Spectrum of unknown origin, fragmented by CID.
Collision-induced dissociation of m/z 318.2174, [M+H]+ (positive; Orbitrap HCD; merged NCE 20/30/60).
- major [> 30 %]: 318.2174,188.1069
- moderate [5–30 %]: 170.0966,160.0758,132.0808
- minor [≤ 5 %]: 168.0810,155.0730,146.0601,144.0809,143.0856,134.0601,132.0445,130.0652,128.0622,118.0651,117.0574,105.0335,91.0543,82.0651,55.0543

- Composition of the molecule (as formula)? C18H27N3O2
- Canonical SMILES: C1C(CNC(=O)c2ccccc2N2CCCCC2)OCCN1C
